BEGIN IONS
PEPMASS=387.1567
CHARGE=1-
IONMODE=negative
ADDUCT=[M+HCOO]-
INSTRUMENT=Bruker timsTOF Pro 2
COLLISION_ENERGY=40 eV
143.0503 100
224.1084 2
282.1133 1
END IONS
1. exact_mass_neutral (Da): 342.1580
2. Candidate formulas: C19H22N2O4 (+1.6 ppm), C9H20F2N8O4 (+2.7 ppm), C15H18N8O2 (+9.4 ppm); 57 CHNOPSFCl formulas within 10 ppm
3. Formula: C19H22N2O4
4. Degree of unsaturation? 10
5. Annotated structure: NC(=O)CC1(O)CCCN(C(=O)COc2ccc3ccccc3c2)C1
